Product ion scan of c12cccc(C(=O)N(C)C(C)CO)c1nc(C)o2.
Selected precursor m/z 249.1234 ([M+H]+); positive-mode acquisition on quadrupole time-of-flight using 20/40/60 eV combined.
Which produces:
160.040=100%, 132.045=44%, 231.113=25%
106.029=15%, 91.019=13%, 72.082=7%
104.050=7%, 78.036=4%, 178.050=2%
77.039=2%
